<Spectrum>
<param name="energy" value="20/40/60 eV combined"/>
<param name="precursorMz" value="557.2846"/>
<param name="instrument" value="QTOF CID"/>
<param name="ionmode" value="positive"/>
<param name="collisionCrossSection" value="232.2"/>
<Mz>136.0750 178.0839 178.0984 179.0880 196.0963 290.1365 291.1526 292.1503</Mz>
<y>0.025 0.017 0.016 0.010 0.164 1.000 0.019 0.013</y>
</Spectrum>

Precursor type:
[2M+Na]+
Suggest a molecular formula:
C14H21NO4
Annotation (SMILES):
O=C(O)CCN(CC1CCCO1)C(=O)C1CC=CC1
